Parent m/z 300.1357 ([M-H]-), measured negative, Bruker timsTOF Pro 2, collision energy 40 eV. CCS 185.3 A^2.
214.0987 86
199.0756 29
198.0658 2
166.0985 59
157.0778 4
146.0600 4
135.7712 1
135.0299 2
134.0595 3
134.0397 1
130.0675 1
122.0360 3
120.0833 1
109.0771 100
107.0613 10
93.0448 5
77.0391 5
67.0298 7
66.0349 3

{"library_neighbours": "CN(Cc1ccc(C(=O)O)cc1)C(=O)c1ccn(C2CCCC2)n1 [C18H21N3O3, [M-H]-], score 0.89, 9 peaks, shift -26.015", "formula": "C16H19N3O3", "smiles": "CC(C)n1ccc(C(=O)N(C)Cc2ccc(C(=O)O)cc2)n1"}
